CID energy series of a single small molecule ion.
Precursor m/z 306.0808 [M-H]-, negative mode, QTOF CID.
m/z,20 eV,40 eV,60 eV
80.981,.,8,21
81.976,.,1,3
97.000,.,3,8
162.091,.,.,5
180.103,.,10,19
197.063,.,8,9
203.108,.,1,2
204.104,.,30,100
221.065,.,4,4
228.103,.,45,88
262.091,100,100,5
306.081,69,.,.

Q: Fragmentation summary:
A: 262.091 C14H16NO2S-, 180.103 C10H14NO2-, 80.981 C4HS-
Q: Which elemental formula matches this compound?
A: C15H17NO4S
Q: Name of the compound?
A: 5-{2-oxatricyclo[3.3.1.1,3,7]decane-1-amido}thiophene-3-carboxylic acid
Q: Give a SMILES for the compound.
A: O=C(O)c1csc(NC(=O)C23CC4CC(CC(C4)O2)C3)c1
